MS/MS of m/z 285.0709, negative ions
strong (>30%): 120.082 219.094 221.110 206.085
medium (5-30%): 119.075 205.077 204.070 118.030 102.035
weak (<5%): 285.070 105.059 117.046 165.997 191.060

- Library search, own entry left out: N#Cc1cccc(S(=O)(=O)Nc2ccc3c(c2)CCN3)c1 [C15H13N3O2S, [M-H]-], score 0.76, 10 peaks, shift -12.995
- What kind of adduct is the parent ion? [M-H]-
- Molecule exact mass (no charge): 286.0776
- What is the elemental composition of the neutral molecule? C15H14N2O2S
- In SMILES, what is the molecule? c1c(C#N)cccc1S(=O)(=O)Nc1cccc(CC)c1
- Which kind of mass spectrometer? Bruker timsTOF Pro 2
- Energy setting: 40 eV
- Collision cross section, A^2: 165.3
